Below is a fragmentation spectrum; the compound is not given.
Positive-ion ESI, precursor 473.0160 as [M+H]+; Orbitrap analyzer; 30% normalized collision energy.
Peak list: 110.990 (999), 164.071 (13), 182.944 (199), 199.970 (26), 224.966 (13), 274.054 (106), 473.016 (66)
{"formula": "C21H17BrN2O4S", "smiles": "CCOc1cc(C=NNC(=O)c2ccc(Br)cc2)ccc1OC(=O)c1cccs1"}
